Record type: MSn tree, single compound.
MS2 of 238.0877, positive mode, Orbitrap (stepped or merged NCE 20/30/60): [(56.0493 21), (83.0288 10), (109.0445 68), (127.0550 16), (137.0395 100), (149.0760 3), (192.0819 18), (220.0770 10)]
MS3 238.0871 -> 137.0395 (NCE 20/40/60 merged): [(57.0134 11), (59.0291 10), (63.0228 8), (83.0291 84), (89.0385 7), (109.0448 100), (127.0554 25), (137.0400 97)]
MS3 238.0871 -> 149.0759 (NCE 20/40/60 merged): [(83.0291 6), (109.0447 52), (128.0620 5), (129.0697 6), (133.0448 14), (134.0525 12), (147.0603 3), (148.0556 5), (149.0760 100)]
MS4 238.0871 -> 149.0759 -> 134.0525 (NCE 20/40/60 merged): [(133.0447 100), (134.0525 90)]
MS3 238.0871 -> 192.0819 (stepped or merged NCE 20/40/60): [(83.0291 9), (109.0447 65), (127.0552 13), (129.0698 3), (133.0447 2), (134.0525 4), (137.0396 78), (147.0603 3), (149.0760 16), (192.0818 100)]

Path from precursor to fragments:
C12H13FNO3+ -(C4H7NO2)-> C8H6FO+
C12H13FNO3+ -(CH2O2)-> C11H11FNO+
adduct: [M+H]+
formula: C12H12FNO3
smiles: Cc1cc(F)cc(C(=O)NC2(C(=O)O)CC2)c1
